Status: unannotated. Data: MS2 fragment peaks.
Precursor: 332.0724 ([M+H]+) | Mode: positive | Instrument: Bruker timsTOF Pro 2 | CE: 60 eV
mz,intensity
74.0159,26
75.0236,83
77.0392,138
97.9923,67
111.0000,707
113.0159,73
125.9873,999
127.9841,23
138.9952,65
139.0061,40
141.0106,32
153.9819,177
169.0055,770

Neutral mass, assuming [M+H]+: 332.0724 - 1.0073 = 331.0651 Da.
Mass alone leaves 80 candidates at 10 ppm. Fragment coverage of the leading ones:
C13H10FN7OS -0.1 ppm, 100%
C9H15F2N3O6S +0.5 ppm, 100%
C14H18ClNO4S +1.9 ppm, 99%
C12H17N3O4S2 -2.8 ppm, 100%
C8H10F5N7S +3.8 ppm, 100%
Although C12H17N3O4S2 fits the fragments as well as C14H18ClNO4S does, the formula is C14H18ClNO4S (+1.9 ppm, RDBE 6).
Breaking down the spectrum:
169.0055 C8H6ClO2+, loss of C6H13NO2S
153.9819 C7H3ClO2+, loss of C7H16NO2S
111.0000 C6H4Cl+, loss of C8H15NO4S
77.0392 C6H5+, loss of C8H14ClNO4S; phenyl
75.0236 C6H3+, loss of C8H16ClNO4S
The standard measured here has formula C14H18ClNO4S and structure C1CC1(CNC(=O)c1ccc(Cl)cc1OC)CS(C)(=O)=O.
Isomeric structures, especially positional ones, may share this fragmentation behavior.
